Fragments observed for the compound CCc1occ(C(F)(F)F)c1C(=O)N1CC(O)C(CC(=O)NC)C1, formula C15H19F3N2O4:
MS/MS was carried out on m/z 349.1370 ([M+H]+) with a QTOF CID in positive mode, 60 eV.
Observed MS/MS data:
{"mass": [75.024, 95.030, 115.036, 143.031, 148.013, 171.025, 176.009, 191.032],
 "height": [8, 100, 58, 35, 12, 16, 15, 84]}
